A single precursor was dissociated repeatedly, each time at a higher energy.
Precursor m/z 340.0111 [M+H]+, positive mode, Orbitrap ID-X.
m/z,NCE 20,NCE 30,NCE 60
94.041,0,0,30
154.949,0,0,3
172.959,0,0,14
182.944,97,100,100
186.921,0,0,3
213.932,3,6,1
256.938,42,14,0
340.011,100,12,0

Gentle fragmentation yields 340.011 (C13H15BrN3OS+) as the main ion, while stronger fragmentation makes 182.944 (C7H4BrO+) the main ion.
Peak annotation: 182.944 C7H4BrO+. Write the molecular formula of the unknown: C13H14BrN3OS. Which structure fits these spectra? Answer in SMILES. CC(C)(C)c1nsc(NC(=O)c2ccccc2Br)n1.
